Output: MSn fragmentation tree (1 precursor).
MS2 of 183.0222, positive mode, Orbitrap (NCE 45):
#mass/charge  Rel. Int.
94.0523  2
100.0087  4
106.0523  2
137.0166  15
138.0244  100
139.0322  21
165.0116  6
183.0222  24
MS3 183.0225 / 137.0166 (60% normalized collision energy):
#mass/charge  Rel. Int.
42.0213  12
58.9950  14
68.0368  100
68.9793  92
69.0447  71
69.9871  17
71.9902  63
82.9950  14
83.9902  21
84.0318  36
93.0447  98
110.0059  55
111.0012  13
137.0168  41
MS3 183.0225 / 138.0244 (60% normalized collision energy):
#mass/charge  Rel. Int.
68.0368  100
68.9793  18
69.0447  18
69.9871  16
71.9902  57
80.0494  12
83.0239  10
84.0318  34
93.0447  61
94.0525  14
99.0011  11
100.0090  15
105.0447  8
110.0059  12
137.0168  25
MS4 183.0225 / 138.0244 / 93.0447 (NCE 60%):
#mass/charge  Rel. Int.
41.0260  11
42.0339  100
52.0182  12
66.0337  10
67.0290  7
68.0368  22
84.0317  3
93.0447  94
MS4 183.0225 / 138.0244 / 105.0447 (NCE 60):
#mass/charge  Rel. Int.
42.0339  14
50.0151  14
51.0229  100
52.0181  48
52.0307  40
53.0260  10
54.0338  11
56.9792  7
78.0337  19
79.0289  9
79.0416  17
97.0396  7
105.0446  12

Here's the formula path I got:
C7H7N2O2S+, minus CH2O2 gives C6H5N2S+
C7H7N2O2S+, minus CHO2 gives C6H6N2S+, minus CHS gives C5H5N2+
C7H7N2O2S+, minus CHO2 gives C6H6N2S+, minus HS gives C6H5N2+
1. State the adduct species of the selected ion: [M+H]+
2. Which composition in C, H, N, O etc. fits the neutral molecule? C7H6N2O2S
3. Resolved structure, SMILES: O=C(O)Cc1csc2nccn12
